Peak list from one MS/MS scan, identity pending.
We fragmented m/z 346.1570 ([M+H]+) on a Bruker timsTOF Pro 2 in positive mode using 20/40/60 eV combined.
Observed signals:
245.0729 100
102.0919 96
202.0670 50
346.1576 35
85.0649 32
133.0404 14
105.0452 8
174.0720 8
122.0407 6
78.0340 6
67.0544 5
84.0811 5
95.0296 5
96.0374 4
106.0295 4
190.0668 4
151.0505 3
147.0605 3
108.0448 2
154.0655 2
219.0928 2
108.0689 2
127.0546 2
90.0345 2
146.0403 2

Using [M+H]+, the arithmetic 346.1570 - 1.0073 gives 345.1497 Da for M.
Mass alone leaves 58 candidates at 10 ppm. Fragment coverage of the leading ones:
C9H22F2N7O3P +2.2 ppm, 86%
C18H20FN3O3 +2.5 ppm, 99%
C11H28N3O5PS +2.9 ppm, 83%
C10H24FN5O5S +4.4 ppm, 84%
C12H21FN7O2P +5.5 ppm, 85%
Of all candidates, C18H20FN3O3 explains the product ions best (+2.5 ppm, RDBE 10).
Assigned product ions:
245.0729 C13H10FN2O2+, loss of C5H11NO
202.0670 C12H9FNO+, loss of C6H12N2O2
105.0452 C6H5N2+, loss of C12H16FNO3
102.0919 C5H12NO+, loss of C13H9FN2O2
85.0649 C5H9O+, loss of C13H12FN3O2
Confirmed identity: 1-{[6-(4-fluorophenoxy)pyridin-3-yl]methyl}-3-[(oxolan-2-yl)methyl]urea, C18H20FN3O3, O=C(NCc1ccc(Oc2ccc(F)cc2)nc1)NCC1CCCO1
